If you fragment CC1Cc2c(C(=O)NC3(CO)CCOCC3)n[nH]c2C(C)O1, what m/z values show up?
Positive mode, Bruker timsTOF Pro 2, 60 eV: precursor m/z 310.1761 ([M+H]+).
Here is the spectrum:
135.056 100 C7H7N2O+
179.082 27 C9H11N2O2+
77.040 7 C6H5+
80.051 4 C5H6N+
67.019 3 C4H3O+
